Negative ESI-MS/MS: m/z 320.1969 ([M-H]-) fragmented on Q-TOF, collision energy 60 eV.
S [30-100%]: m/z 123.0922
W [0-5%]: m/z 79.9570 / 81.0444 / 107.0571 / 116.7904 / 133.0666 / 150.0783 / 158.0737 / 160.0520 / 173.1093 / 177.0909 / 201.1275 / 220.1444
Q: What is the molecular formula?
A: C17H27N3O3
Q: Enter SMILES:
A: CC1(C)CN(C(=O)c2cc(C(C)(C)C)n[nH]2)CC2(CCOC2)O1
Q: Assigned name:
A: 9-(3-tert-butyl-1H-pyrazole-5-carbonyl)-7,7-dimethyl-2,6-dioxa-9-azaspiro[4.5]decane
